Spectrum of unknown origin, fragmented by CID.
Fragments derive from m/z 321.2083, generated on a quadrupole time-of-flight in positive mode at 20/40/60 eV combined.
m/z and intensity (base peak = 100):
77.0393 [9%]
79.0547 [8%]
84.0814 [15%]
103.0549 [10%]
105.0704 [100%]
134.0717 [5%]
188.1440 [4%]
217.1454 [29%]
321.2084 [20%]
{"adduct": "[M+H]+", "formula": "C20H24N4", "smiles": "Cc1ccc(C#N)c(NC2CCN(C(C)c3ccccc3)CC2)n1"}
